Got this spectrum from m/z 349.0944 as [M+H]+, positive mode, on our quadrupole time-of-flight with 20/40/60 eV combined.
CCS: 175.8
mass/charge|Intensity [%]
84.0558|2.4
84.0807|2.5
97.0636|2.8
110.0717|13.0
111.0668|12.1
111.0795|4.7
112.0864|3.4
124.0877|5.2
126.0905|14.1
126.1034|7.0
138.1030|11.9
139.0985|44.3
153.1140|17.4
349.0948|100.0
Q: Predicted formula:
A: C13H15F3N4O2S
Q: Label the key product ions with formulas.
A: 153.1140 C7H13N4+, 138.1030 C7H12N3+, 126.1034 C6H12N3+, 111.0668 C4H7N4+, 110.0717 C5H8N3+
Q: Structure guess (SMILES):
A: CC(C)c1nnc(CNS(=O)(=O)c2cc(F)c(F)c(F)c2)n1C
Q: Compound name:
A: 3,4,5-trifluoro-N-{[4-methyl-5-(propan-2-yl)-4H-1,2,4-triazol-3-yl]methyl}benzene-1-sulfonamide
